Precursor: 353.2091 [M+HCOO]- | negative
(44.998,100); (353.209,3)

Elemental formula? C17H28N2O3
Equivalents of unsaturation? 5
Assigned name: 1,3-bis({7-oxaspiro[3.5]nonan-2-yl})urea
SMILES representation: O=C(NC1CC2(CCOCC2)C1)NC1CC2(CCOCC2)C1
Which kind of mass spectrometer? Orbitrap ID-X
Energy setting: 20% (normalized)
